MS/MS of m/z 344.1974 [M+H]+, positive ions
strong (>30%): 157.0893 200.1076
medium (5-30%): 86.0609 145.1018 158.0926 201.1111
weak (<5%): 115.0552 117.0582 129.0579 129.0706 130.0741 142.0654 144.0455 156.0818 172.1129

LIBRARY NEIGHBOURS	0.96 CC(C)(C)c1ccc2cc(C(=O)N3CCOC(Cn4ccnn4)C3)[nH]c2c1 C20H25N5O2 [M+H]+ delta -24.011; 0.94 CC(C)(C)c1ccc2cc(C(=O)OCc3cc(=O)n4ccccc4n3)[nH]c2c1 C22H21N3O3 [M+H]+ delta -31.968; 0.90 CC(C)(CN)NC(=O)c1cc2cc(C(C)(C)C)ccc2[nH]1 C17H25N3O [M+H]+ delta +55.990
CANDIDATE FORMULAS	C19H25N3O3 (+1.5 ppm), C11H30ClN7OS (-5.8 ppm), C13H30ClN3O5 (+7.9 ppm), C17H24F3N3O (+8.7 ppm), C15H21N9O (+9.4 ppm); 39 CHNOPSFCl formulas within 10 ppm
FORMULA	C19H25N3O3
FRAGMENTS	200.1076 C13H14NO+, 172.1129 C12H14N+, 157.0893 C11H11N+, 130.0741 C5H10N2O2+, 86.0609 C4H8NO+
SMILES	CC(C)(C)c1ccc2[nH]c(C(=O)N3CCOCC3CC(N)=O)cc2c1
NAME	2-[4-(5-tert-butyl-1H-indole-2-carbonyl)morpholin-3-yl]acetamide
INSTRUMENT	Bruker timsTOF Pro 2
COLLISION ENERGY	60 eV
CCS	192.3
